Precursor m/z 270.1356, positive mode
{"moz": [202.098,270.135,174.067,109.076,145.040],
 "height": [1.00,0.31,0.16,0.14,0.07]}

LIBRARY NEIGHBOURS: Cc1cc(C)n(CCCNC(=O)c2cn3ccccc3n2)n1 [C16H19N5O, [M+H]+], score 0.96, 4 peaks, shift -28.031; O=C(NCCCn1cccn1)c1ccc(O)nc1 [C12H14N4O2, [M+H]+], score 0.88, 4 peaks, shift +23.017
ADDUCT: [M+H]+
FORMULA: C14H15N5O
FRAGMENTS: 202.098 C11H12N3O+, 174.067 C9H8N3O+, 145.040 C8H5N2O+, 109.076 C6H9N2+
SMILES: O=C(NCCCn1cccn1)c1cn2ccccc2n1
INSTRUMENT: Bruker timsTOF Pro 2
COLLISION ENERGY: 20 eV
CCS: 161.2
